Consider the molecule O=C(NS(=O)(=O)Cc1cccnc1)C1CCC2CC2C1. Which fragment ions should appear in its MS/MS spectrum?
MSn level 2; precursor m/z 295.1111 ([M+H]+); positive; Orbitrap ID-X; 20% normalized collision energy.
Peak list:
major (above 30% of base peak): 156.0112 [C6H6NO2S+]
moderate (5-30%): 108.0443 [C6H6NO+], 140.1069 [C8H14NO+], 295.1110 [C14H19N2O3S+]
minor (below 5%): 92.0495 [C6H6N+], 95.0855 [C7H11+], 173.0380 [C6H9N2O2S+]
